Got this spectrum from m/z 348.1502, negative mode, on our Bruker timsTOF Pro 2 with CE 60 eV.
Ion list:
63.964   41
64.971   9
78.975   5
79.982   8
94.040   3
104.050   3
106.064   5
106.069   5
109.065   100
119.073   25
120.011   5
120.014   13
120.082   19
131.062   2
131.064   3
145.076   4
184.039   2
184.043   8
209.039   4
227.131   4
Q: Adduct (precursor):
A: [M-H]-
Q: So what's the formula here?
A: C16H23N5O2S
Q: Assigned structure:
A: CCc1nc(CNc2ccc(C)c(S(=O)(=O)NC3CC3)c2C)n[nH]1
